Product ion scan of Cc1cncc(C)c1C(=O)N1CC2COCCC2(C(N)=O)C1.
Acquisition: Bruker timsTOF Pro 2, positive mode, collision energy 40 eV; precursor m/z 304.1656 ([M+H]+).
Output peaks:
mz,intensity,formula
79.055,59,C6H7+
106.066,373,C7H8N+
108.081,277,C7H10N+
126.092,175,C7H12NO+
134.061,870,C8H8NO+
154.088,29,C8H12NO2+
171.115,72,C8H15N2O2+
304.166,999,C16H22N3O3+
CCS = 172.1
